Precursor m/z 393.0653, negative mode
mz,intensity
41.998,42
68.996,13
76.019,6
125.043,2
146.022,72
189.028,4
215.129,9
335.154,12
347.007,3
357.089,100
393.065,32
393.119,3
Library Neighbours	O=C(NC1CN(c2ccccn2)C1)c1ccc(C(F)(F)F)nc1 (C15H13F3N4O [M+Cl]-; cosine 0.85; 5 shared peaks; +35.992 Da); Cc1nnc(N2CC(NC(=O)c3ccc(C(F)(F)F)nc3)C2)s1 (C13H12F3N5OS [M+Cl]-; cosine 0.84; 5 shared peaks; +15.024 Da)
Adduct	[M+Cl]-
Candidate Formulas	C16H17F3N2O2S (-1.1 ppm), C11H18ClF3N6S (+1.3 ppm), C11H20F6N2S2 (-3.7 ppm); 62 CHNOPSFCl formulas within 5 ppm
Formula	C16H17F3N2O2S
Fragments	357.089 C16H16F3N2O2S-; 146.022 C6H3F3N-; 76.019 C5H2N-; 68.996 CF3-; 41.998 CNO-
Diagnostic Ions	41.998 = cyanate
Smiles	O=C(NCCC(CCO)c1cccs1)c1ccc(C(F)(F)F)nc1
Instrument	Orbitrap ID-X, MSn scans merged into one pseudo-MS2
Collision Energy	NCE 15/20/30/40/60 merged
